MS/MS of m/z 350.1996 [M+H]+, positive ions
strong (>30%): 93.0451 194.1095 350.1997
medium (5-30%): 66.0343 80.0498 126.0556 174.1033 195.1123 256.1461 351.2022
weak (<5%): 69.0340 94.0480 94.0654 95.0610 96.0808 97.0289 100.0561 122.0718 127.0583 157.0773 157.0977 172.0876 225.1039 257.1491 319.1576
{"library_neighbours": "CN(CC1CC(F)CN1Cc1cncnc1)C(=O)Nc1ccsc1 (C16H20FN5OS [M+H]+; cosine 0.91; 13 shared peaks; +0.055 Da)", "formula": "C17H24FN5O2", "precursor_ion": "C17H25FN5O2+", "smiles": "c1ncncc1CN1CC(F)CC1CN(C)C(=O)C1(C(=O)NC)CC1", "instrument": "Bruker timsTOF Pro 2", "collision_energy": "20/40/60 eV combined", "ccs": "178.6"}
